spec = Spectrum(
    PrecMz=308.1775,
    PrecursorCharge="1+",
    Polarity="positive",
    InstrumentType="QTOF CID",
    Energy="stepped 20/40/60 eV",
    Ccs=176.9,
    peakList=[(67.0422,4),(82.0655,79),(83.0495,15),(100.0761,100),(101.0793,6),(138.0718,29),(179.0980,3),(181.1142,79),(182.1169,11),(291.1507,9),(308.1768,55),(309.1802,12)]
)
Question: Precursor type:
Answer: [M+H]+
Question: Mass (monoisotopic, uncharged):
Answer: 307.1696
Question: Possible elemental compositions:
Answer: C17H26NO2P (+0.4 ppm), C16H22FN3O2 (+2.0 ppm), C14H27FNO3P (-3.4 ppm); 16 CHNOPSFCl formulas within 10 ppm
Question: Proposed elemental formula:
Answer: C16H22FN3O2
Question: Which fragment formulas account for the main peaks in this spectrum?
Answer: 181.1142 C10H14FN2+; 138.0718 C8H9FN+; 100.0761 C5H10NO+; 83.0495 C5H7O+; 82.0655 C5H8N+
Question: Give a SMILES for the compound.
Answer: NC1(C(=O)N2CCN(c3ccccc3F)CC2)CCC(O)C1
